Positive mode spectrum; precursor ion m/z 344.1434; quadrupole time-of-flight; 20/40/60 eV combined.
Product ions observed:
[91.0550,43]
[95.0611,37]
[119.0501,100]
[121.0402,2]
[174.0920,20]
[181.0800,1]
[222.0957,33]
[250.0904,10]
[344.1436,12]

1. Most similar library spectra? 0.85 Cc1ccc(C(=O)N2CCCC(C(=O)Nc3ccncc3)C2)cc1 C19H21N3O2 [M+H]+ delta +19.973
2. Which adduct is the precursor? [M+H]+
3. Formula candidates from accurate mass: C18H21N3O2S (+2.0 ppm), C13H16F3N7O (-2.1 ppm), C15H20ClF2N5 (-4.1 ppm), C10H20ClF2N7O2 (+7.6 ppm), C17H20F3NO3 (-9.9 ppm); 60 CHNOPSFCl formulas within 10 ppm
4. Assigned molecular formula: C18H21N3O2S
5. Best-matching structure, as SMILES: CSCCC(NC(=O)c1cccc(C)c1)C(=O)Nc1cccnc1
